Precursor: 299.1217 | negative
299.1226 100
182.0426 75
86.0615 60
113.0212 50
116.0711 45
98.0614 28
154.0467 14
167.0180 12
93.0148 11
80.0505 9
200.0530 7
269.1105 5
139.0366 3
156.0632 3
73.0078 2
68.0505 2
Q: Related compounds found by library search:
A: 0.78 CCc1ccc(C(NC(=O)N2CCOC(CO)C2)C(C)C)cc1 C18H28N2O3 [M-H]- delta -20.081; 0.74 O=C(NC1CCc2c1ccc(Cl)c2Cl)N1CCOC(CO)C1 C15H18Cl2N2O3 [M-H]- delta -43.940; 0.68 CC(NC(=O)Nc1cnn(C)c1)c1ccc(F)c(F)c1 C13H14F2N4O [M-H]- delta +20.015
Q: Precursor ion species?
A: [M-H]-
Q: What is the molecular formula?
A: C14H18F2N2O3
Q: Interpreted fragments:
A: 182.0426 C9H6F2NO-, 116.0711 C5H10NO2-, 113.0212 C6H3F2-, 98.0614 C5H8NO-, 86.0615 C4H8NO-
Q: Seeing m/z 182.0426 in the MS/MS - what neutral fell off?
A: C5H11NO2
Q: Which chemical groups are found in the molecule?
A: alcohol; urea; benzene ring; morpholine; aryl fluoride
Q: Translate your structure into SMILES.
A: CC(NC(=O)N1CCOC(CO)C1)c1ccc(F)c(F)c1
Q: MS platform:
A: Bruker timsTOF Pro 2
Q: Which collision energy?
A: 20/40/60 eV combined
Q: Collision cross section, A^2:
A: 165.3
